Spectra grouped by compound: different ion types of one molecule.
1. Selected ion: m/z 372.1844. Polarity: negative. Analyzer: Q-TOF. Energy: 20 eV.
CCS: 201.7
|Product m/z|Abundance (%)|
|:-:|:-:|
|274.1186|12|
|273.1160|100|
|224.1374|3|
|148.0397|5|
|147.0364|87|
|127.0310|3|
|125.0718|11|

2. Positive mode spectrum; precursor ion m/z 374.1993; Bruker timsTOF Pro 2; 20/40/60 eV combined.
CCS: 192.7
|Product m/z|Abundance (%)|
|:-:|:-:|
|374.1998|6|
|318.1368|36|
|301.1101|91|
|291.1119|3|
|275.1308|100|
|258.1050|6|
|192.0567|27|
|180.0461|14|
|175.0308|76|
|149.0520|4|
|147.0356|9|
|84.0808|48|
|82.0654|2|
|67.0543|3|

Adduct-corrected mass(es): 373.1917 from 372.1844 as [M-H]-; 373.1920 from 374.1993 as [M+H]+.
Formula	C19H24FN5O2
Fragments	from the [M+H]+ precursor, 318.1368 C15H17FN5O2+, 301.1101 C15H14FN4O2+, 275.1308 C14H16FN4O+, 175.0308 C9H4FN2O+, 84.0808 C5H10N+
Smiles	CC(C)(C)NC(=O)N1CCC(NC(=O)c2cc3nccnc3cc2F)CC1
